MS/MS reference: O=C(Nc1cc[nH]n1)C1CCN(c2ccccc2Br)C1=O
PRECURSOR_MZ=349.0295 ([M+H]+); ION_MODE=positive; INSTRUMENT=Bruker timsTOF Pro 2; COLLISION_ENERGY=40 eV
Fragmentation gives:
m/z = 84.0563 85.0536 107.0610 110.0357 122.0727 130.0660 134.0717 159.0687 178.0614 181.9607 186.0556 187.0637 209.9562 209.9922 237.9870 265.9813 331.0190
rel. int. = 100 3 7 11 3 26 35 27 12 11 3 34 4 7 20 23 5
ann = [C3H6N3+] - - [C4H4N3O+] [C6H8N3+] [C9H8N+] [C7H8N3+] - [C8H8N3O2+] [C7H5BrN+] [C11H8NO2+] - [C8H5BrNO+] [C9H9BrN+] [C10H9BrNO+] [C11H9BrNO2+] [C14H12BrN4O+]
Collision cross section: 171.7
